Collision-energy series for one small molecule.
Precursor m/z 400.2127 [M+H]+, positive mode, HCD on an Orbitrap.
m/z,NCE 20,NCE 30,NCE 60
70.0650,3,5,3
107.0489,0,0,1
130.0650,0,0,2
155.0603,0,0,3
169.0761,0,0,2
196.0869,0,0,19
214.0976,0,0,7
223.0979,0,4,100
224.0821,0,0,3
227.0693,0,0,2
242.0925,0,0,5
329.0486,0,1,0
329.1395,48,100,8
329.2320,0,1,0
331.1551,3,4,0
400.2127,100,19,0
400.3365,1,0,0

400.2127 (C24H26N5O+) is most intense at low collision energy but is overtaken by 223.0979 (C13H11N4+) at high collision energy.
Fragment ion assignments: 329.1395 C20H17N4O+, 223.0979 C13H11N4+
What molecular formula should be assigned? C24H25N5O
Canonical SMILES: Cc1ccc(-n2ncc3c(=O)n(-c4ccc(CN5CCCC5)cc4)c(C)nc32)cc1
Compound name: 6-methyl-1-(4-methylphenyl)-5-[4-(1-pyrrolidinylmethyl)phenyl]-1,5-dihydro-4H-pyrazolo[3,4-d]pyrimidin-4-one
